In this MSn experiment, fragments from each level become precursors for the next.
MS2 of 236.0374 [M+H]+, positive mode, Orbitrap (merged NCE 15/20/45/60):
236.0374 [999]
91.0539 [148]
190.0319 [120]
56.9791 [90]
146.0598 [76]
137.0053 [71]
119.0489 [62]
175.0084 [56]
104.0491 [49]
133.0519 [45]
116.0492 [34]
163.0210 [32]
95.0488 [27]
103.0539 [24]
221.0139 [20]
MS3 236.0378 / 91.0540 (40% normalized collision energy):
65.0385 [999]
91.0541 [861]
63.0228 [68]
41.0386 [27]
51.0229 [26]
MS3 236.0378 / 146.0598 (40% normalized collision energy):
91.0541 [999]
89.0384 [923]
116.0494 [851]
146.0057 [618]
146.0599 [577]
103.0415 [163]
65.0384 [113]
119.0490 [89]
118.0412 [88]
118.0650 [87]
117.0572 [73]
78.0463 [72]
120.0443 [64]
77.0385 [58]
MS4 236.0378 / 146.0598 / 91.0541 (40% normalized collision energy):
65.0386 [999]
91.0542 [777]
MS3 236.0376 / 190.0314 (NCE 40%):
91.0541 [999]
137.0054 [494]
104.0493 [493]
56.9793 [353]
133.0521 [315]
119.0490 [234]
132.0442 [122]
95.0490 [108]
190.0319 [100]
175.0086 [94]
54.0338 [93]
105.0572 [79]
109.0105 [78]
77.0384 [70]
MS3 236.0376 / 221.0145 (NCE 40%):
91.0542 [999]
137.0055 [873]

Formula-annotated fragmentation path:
C11H10NO3S+, minus C4H3NO3S gives C7H7+
C11H10NO3S+, minus CH2O2 gives C10H8NOS+
C11H10NO3S+, minus CH3 gives C10H7NO3S+
Formula: C11H9NO3S. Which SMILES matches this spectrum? COc1ccccc1-c1nc(C(=O)O)cs1. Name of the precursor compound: 2-(2-methoxyphenyl)-1,3-thiazole-4-carboxylic acid.
